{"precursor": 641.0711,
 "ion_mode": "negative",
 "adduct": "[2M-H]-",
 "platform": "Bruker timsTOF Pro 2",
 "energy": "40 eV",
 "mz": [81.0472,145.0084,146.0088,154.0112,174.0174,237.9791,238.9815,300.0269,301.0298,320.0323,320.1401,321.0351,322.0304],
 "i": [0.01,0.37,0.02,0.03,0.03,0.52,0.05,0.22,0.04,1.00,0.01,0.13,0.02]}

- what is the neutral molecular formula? C11H10F3N3O3S
- What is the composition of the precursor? C22H19F6N6O6S2-
- Structural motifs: phenol; aniline nitrogen; sulfonamide; benzene ring; pyrazole; trifluoromethyl
- 2D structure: Cc1[nH]ncc1S(=O)(=O)Nc1cc(C(F)(F)F)ccc1O
